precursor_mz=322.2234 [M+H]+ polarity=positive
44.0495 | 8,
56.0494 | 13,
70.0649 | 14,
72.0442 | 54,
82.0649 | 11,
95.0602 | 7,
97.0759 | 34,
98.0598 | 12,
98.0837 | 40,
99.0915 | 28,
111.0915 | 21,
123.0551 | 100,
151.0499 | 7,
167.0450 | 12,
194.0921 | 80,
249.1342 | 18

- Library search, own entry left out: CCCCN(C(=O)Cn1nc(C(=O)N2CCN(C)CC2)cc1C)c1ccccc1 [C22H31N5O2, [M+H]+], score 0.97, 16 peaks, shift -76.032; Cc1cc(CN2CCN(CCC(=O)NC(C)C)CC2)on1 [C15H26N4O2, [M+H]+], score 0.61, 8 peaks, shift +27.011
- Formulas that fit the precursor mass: C16H35NOS2 (+0.4 ppm), C16H27N5O2 (-1.1 ppm), C11H28ClN9 (+1.6 ppm), C15H31NO6 (+3.1 ppm), C13H28FN5O3 (-4.7 ppm)
- what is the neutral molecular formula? C16H27N5O2
- Major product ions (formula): 249.1342 C12H17N4O2+; 194.0921 C9H12N3O2+; 123.0551 C6H7N2O+; 111.0915 C6H11N2+; 99.0915 C5H11N2+; 98.0837 C5H10N2+; 97.0759 C5H9N2+; 72.0442 C3H6NO+
- Groups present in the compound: amide, tertiary amine, piperazine, pyrazole
- Can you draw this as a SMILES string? Cc1cc(C(=O)N2CCN(C)CC2)nn1CC(=O)NCC(C)C
- Which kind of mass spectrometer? Orbitrap ID-X
- CE: NCE 60%
